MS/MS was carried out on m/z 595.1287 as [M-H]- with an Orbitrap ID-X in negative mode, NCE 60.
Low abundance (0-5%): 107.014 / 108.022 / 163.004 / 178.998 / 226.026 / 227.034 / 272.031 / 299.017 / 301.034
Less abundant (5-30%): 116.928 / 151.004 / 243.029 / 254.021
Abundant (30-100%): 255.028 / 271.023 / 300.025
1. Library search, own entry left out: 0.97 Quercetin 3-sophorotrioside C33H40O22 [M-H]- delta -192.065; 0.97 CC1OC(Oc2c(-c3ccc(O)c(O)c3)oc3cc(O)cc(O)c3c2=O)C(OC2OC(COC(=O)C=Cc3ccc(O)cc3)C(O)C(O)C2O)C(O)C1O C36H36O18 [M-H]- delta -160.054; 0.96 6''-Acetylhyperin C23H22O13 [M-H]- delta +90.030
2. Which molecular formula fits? C26H28O16
3. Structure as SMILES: O=c1c(OC2OC(CO)C(O)C(O)C2OC2OCC(O)(CO)C2O)c(-c2ccc(O)c(O)c2)oc2cc(O)cc(O)c12
4. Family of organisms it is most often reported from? Asteraceae
